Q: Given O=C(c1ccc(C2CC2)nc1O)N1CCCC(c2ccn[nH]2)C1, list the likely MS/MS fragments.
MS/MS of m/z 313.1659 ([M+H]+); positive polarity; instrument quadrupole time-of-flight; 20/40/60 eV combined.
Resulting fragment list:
{"mass": [70.0651, 77.0386, 79.0543, 89.0387, 99.0917, 106.0656, 116.0501, 123.0923, 134.0604, 136.0762, 152.1188, 162.0556, 182.1290, 235.1237, 313.1668],
 "y": [24, 110, 159, 22, 45, 165, 51, 29, 45, 23, 509, 999, 60, 27, 483],
 "annotation": ["C4H8N+", "", "", "", "", "C7H8N+", "C8H6N+", "C7H11N2+", "C8H8NO+", "C8H10NO+", "C8H14N3+", "C9H8NO2+", "", "", "C17H21N4O2+"]}
